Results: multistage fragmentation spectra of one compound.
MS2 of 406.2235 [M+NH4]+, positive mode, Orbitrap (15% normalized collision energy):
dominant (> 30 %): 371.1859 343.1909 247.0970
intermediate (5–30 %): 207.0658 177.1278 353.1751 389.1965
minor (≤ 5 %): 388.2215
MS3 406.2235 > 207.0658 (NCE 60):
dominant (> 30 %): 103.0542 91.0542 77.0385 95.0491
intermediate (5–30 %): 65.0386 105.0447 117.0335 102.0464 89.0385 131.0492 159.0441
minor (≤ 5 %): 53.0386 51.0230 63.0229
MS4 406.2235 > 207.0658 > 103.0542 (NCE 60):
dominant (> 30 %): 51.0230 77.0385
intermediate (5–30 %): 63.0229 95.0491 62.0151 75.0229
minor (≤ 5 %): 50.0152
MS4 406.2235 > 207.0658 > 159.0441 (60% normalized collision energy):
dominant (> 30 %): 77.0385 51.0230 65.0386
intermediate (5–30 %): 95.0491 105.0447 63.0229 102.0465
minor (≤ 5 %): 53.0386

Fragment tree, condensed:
C22H32NO6+ -(C11H21NO2)-> C11H11O4+ -(C3H4O4)-> C8H7+
C22H32NO6+ -(C11H21NO2)-> C11H11O4+ -(CH4O2)-> C10H7O2+
{"formula": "C22H28O6", "class": "Prenol lipids / Terpene lactones", "name": "Mycophenolic acid IV", "smiles": "COc1c(C)c2c(c(O)c1CC=C(C)CCC=C(C)CCC(=O)O)C(=O)OC2"}
